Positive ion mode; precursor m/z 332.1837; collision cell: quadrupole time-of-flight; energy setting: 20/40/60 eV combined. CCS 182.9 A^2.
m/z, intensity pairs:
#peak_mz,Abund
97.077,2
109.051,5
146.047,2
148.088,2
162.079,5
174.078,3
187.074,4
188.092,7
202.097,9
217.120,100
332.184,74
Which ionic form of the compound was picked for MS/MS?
[M+H]+
Formulas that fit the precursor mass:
C15H21N7O2 (+2.3 ppm), C10H21F4N7O (+6.2 ppm), C23H22FN (+8.4 ppm); 33 CHNOPSFCl formulas within 10 ppm
Determine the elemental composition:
C15H21N7O2
Annotate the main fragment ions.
217.120 C10H13N6+; 188.092 C9H10N5+; 187.074 C8H7N6+; 174.078 C8H8N5+; 162.079 C7H8N5+
Which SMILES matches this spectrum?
O=C(CN1CCN(c2cncc3ncnn23)CC1)N1CCOCC1
